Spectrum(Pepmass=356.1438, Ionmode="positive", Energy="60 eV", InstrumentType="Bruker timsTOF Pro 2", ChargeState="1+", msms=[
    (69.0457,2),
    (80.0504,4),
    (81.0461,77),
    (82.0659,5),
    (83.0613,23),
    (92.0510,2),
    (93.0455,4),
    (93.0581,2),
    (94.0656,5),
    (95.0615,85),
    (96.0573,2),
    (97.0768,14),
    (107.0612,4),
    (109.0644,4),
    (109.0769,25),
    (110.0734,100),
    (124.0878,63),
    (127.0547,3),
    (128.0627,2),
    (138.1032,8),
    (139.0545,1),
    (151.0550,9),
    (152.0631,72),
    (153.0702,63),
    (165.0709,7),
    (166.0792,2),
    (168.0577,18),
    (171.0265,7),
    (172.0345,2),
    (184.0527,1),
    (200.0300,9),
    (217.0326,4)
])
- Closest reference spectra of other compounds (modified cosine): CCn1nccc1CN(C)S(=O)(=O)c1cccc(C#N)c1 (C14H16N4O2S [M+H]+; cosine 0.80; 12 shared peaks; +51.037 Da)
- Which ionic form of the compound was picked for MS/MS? [M+H]+
- Elemental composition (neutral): C19H21N3O2S
- Note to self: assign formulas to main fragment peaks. 153.0702 C12H9+, 152.0631 C12H8+, 124.0878 C6H10N3+, 95.0615 C5H7N2+, 81.0461 C4H5N2+
- Unsaturation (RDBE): 11
- SMILES: c1ccc(-c2ccccc2)c(S(=O)(=O)N(C)Cc2ccnn2CC)c1
